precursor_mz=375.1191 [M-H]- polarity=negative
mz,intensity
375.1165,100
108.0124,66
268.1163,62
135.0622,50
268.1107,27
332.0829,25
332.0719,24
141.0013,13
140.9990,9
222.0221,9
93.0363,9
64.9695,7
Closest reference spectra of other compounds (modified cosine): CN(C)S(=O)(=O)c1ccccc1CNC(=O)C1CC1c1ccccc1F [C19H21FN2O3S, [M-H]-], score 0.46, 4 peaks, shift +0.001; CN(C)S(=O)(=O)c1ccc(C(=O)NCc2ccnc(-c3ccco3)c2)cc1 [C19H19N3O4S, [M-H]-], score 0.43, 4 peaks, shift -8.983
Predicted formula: C19H21FN2O3S
Which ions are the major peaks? 332.0719 C17H15FNO3S-, 222.0221 C10H8NO3S-, 141.0013 C6H5O2S-, 108.0124 C2H6NO2S-, 64.9695 HO2S-
Any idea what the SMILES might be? CN(C)S(=O)(=O)c1ccccc1CNC(=O)C1CC1c1ccc(F)cc1
Which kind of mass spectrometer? Bruker timsTOF Pro 2
Which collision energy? stepped 20/40 eV
CCS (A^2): 190.0
